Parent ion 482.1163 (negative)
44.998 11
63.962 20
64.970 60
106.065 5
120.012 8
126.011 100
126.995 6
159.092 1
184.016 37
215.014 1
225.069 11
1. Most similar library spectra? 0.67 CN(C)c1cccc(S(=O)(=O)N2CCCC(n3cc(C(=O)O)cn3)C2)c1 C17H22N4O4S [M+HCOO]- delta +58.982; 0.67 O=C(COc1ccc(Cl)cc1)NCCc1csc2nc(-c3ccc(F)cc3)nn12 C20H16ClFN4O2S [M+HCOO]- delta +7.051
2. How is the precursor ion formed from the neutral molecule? [M+HCOO]-
3. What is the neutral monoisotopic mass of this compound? 437.1176
4. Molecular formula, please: C20H24ClN3O4S
5. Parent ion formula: C21H25ClN3O6S-
6. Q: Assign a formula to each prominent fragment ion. 126.995 C6H4ClO-; 64.970 HO2S-; 63.962 O2S-
7. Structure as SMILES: O=C(COc1ccc(Cl)cc1)NCCS(=O)(=O)N1CCN(c2ccccc2)CC1
8. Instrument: Orbitrap ID-X
9. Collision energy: NCE 60%
